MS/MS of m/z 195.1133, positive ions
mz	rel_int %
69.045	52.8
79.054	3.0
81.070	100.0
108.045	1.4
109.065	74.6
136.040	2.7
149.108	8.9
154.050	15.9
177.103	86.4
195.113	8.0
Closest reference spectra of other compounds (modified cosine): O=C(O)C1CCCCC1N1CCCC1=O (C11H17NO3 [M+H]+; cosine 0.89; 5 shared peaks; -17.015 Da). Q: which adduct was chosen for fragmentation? [M+H]+. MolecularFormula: C10H14N2O2. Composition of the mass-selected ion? C10H15N2O2+. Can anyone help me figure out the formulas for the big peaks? 177.103 C10H13N2O+, 149.108 C9H13N2+, 109.065 C7H9O+, 81.070 C6H9+, 79.054 C6H7+, 69.045 C3H5N2+. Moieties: carboxylic acid, pyrazole. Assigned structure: O=C(O)C1CCCCC1n1cccn1. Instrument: Orbitrap ID-X. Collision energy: NCE 30.
